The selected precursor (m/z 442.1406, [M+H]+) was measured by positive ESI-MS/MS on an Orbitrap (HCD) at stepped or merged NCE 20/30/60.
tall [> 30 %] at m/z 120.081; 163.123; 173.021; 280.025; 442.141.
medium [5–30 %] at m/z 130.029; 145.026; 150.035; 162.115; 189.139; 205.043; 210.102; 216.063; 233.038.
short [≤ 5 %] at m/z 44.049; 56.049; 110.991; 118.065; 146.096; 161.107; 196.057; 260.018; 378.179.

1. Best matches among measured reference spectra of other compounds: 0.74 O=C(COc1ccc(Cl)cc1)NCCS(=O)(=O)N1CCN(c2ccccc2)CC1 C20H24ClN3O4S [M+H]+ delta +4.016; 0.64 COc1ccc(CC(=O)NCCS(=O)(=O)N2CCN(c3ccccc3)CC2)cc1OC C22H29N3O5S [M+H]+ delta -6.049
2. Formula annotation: C20H22F3N3O3S
3. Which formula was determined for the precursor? C20H23F3N3O3S+
4. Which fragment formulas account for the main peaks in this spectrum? 280.025 C10H9F3NO3S+, 173.021 C8H4F3O+, 163.123 C10H15N2+, 150.035 C8H5FNO+, 120.081 C8H10N+
5. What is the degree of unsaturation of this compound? 10
6. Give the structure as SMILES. O=C(NCCS(=O)(=O)N1CCN(c2ccccc2)CC1)c1ccccc1C(F)(F)F
